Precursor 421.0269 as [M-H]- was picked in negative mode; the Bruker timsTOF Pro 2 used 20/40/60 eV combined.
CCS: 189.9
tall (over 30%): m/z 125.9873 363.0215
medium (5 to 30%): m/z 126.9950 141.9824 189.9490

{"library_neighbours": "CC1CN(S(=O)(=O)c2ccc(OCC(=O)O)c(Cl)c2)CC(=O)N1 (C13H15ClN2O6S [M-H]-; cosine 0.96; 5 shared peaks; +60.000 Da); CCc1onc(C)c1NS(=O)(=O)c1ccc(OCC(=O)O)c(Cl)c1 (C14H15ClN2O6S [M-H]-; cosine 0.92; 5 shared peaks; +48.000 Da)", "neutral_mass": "422.0339", "candidate_formulas": "C18H15ClN2O6S (+0.6 ppm), C22H12FO6P (-3.3 ppm), C22H6F4N2O3 (+6.4 ppm); 327 CHNOPSFCl formulas within 10 ppm", "formula": "C18H15ClN2O6S", "fragments": "363.0215 C16H12ClN2O4S-, 189.9490 C6H3ClO3S-, 126.9950 C6H4ClO-", "smiles": "COc1ccc(NS(=O)(=O)c2ccc(OCC(=O)O)c(Cl)c2)c2ncccc12", "name": "2-{2-chloro-4-[(5-methoxyquinolin-8-yl)sulfamoyl]phenoxy}acetic acid"}
